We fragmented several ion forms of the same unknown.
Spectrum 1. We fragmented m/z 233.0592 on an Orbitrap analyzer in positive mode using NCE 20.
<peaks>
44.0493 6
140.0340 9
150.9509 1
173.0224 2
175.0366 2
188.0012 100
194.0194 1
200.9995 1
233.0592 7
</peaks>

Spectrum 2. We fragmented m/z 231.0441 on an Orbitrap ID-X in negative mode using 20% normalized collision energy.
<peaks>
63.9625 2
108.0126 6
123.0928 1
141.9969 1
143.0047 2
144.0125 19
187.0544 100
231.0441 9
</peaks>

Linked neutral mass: 232.0519 from 233.0592 as [M+H]+; 232.0514 from 231.0441 as [M-H]-
formula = C8H12N2O4S
fragments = from the [M-H]- precursor, 187.0544 C7H11N2O2S-; 144.0125 C5H6NO2S-; 108.0126 C2H6NO2S-
smiles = c1(C(=O)O)cc(S(=O)(=O)N(C)C)cn1C
